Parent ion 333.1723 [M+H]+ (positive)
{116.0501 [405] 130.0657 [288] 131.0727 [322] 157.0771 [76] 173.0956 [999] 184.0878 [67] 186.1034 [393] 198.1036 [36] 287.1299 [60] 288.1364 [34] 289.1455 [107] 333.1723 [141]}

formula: C20H20N4O
fragments: 289.1455 C18H17N4+, 287.1299 C18H15N4+, 198.1036 C12H12N3+, 186.1034 C11H12N3+, 184.0878 C11H10N3+, 157.0771 C10H9N2+, 116.0501 C8H6N+
smiles: Cc1ccccc1-c1cc(NCc2cccc(C#N)c2)n(CCO)n1
instrument: Bruker timsTOF Pro 2
collision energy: 40 eV
ccs: 188.2
